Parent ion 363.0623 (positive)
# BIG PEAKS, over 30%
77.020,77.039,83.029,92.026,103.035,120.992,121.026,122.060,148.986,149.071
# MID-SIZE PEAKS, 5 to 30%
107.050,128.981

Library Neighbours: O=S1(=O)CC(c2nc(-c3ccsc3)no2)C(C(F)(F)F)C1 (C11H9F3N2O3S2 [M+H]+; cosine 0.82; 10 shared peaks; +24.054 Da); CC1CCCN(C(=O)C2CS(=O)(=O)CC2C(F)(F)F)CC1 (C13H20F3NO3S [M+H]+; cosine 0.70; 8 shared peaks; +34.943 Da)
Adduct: [M+H]+
Neutral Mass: 362.0548
Formula: C14H13F3N2O4S
Precursor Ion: C14H14F3N2O4S+
Fragments: 149.071 C8H9N2O+; 120.992 C4H3F2S+; 103.035 C5H5F2+; 77.039 C6H5+; 77.020 C3H3F2+
Smiles: COc1ccc(-c2noc(C3CS(=O)(=O)CC3C(F)(F)F)n2)cc1
Instrument: Bruker timsTOF Pro 2
Collision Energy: 60 eV
Ccs: 174.1
